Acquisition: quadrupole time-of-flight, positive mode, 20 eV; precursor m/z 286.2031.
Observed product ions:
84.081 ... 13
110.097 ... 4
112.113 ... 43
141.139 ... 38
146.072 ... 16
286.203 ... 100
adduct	[M+H]+
formula	C16H23N5
smiles	CC1CC(NCc2nncn2-c2ccccc2)CCN1C
